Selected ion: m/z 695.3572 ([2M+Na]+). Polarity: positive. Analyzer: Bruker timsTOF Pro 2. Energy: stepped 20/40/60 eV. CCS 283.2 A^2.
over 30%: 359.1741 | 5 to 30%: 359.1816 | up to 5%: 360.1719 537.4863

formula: C18H25FN2O3
